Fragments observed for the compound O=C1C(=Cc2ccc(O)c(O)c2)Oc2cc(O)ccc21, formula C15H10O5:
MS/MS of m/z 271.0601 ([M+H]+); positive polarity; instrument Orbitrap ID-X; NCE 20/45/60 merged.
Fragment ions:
Mz <- c(271.060, 137.023, 225.055, 215.070, 197.060, 141.070, 169.065, 81.033, 253.050, 89.038, 105.033, 161.023, 115.054, 181.065, 201.054, 187.075, 200.047)
intensity <- c(999, 271, 148, 137, 100, 91, 75, 46, 41, 40, 34, 32, 25, 23, 22, 22, 21)
